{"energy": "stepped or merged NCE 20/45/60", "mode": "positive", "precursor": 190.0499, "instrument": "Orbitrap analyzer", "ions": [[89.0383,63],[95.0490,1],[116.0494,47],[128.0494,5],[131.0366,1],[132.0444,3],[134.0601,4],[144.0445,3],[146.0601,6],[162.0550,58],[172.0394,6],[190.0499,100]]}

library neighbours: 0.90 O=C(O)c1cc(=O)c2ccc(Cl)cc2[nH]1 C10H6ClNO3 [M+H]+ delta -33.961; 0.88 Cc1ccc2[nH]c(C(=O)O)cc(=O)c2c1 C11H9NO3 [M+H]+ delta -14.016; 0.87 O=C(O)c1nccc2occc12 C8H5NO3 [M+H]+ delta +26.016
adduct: [M+H]+
neutral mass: 189.0426
formula: C10H7NO3
fragments: 172.0394 C10H6NO2+, 162.0550 C9H8NO2+, 146.0601 C9H8NO+, 128.0494 C9H6N+, 116.0494 C8H6N+
smiles: OC(=O)c1ncc2ccccc2c1O
